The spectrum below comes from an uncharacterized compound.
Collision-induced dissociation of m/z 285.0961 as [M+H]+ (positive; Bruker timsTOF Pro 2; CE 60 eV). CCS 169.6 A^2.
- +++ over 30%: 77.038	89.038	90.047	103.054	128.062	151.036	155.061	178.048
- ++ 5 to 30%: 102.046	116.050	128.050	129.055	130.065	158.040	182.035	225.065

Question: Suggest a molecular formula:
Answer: C12H11F3N4O
Question: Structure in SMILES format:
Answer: NC(=O)NCc1ccc(-n2ccc(C(F)(F)F)n2)cc1
